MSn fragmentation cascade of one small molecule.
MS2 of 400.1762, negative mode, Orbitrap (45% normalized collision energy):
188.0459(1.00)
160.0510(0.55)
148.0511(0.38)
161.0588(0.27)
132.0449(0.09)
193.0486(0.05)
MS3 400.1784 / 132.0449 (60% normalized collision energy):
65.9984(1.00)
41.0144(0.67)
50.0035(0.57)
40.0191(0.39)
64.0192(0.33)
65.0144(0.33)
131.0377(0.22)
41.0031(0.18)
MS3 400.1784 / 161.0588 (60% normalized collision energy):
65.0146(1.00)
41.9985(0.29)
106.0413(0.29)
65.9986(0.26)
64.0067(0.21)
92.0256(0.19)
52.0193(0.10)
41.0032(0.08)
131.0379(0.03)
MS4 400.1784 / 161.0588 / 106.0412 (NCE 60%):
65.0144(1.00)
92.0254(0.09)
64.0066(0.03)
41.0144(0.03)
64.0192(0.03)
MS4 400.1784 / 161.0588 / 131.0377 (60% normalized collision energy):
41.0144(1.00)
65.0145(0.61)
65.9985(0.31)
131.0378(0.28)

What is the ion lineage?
C23H22N5O2-, minus C15H16N4O gives C8H6NO-
C23H22N5O2-, minus C15H15N2O gives C8H7N3O-, minus C3H3O gives C5H4N3-
C23H22N5O2-, minus C15H15N2O gives C8H7N3O-, minus H2N2 gives C8H5NO-
What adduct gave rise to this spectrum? [M-H]-. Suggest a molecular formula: C23H23N5O2. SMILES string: Cc1nc2cc[nH]n2c(=O)c1CC(=O)N(Cc1ccccc1)C(C)c1ccccn1.
